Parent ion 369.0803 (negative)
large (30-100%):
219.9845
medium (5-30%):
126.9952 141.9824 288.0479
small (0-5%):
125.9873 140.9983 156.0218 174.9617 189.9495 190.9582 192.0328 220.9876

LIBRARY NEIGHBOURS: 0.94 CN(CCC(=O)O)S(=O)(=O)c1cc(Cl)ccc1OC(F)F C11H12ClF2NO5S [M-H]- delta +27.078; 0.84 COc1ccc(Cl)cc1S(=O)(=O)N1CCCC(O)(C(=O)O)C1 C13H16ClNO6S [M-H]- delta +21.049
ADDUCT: [M-H]-
FORMULA: C15H19ClN4O3S
FRAGMENTS: 288.0479 C12H15ClNO3S-, 219.9845 C7H7ClNO3S-, 190.9582 C6H4ClO3S-, 126.9952 C6H4ClO-
GROUPS: sulfonamide, benzene ring, aryl chloride
SMILES: CN(Cc1nnc[nH]1)S(=O)(=O)c1cc(Cl)ccc1OCCC1CC1
INSTRUMENT: Bruker timsTOF Pro 2
COLLISION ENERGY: 40 eV
CCS: 179.6
